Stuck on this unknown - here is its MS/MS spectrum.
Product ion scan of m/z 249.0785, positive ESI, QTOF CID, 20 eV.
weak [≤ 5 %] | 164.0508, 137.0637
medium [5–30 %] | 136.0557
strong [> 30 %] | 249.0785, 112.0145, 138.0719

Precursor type [M+H]+; M(neutral) = 249.0785 - 1.0073 = 248.0712 Da.
Of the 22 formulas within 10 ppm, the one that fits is C11H9FN4O2 (+1.1 ppm, RDBE 9).
Observed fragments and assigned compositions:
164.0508 C9H7FNO+, loss of C2H3N3O
138.0719 C8H9FN+, loss of C3HN3O2
137.0637 C8H8FN+, loss of C3H2N3O2
136.0557 C8H7FN+, loss of C3H3N3O2
112.0145 C3H2N3O2+, loss of C8H8FN
Note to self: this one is O=C(c1nc(=O)[nH][nH]1)N1CCc2ccc(F)cc21, C11H9FN4O2.
